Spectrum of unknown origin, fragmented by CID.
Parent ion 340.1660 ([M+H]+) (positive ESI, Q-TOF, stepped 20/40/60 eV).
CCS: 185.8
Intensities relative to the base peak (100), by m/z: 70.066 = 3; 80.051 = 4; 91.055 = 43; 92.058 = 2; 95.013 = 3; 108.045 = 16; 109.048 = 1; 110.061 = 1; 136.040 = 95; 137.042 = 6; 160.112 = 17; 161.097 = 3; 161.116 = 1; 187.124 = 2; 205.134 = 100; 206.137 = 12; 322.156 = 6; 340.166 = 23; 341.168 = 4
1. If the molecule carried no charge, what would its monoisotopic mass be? 339.1583
2. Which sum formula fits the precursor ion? C19H22N3O3+
3. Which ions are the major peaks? 205.134 C12H17N2O+; 160.112 C11H14N+; 136.040 C7H6NO2+; 108.045 C6H6NO+; 91.055 C7H7+
4. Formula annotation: C19H21N3O3
5. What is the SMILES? Cc1nc(O)ccc1C(=O)NC1CCCN(Cc2ccccc2)C1=O
6. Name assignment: N-(1-benzyl-2-oxopiperidin-3-yl)-6-hydroxy-2-methylpyridine-3-carboxamide
